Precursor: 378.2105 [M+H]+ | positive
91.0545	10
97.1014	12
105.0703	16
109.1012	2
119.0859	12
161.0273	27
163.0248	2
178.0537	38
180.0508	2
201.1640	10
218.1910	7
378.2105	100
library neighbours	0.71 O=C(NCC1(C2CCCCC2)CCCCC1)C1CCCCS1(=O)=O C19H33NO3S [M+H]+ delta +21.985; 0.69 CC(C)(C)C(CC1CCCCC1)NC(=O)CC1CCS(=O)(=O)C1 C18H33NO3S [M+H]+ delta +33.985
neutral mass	377.2025
candidate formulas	C21H29ClFN3 (-0.5 ppm), C21H31NO3S (+2.0 ppm), C12H28N9O3P (-5.4 ppm); 42 CHNOPSFCl formulas within 10 ppm
formula	C21H31NO3S
fragments	178.0537 C6H12NO3S+; 161.0273 C6H9O3S+; 119.0859 C9H11+; 105.0703 C8H9+; 97.1014 C7H13+
diagnostic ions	91.0545 = benzyl/tropylium
smiles	C1C(CC(=O)NC(Cc2ccccc2)CC2CCCCC2)CCS1(=O)=O
instrument	Bruker timsTOF Pro 2
collision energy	20 eV
ccs	194.2
